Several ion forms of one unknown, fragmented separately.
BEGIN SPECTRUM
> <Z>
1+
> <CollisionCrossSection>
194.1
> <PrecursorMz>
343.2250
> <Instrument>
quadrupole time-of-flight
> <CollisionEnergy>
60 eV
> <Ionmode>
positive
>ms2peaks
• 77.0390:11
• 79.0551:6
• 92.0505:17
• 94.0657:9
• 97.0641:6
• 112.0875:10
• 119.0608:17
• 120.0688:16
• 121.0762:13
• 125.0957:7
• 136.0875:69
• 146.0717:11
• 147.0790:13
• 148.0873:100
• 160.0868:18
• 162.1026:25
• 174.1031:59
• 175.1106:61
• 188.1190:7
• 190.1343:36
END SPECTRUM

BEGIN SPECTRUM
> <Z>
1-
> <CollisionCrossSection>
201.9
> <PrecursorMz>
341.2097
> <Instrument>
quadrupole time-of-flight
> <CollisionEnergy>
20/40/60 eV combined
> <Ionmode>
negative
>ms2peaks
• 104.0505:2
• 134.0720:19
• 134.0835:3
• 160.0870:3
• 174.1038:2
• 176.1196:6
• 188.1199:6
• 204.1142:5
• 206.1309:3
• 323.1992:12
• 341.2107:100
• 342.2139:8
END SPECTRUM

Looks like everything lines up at 342.2177 from 343.2250 as [M+H]+; 342.2170 from 341.2097 as [M-H]- neutral.
formula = C18H26N6O
fragments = from the [M-H]- precursor, 323.1992 C18H23N6-; 204.1142 C11H14N3O-; 188.1199 C11H14N3-; 176.1196 C10H14N3-; 134.0720 C7H8N3-
smiles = CC(C)c1nnc(C2CC(O)C(CNc3cc4c(nn3)CCC4)C2)[nH]1
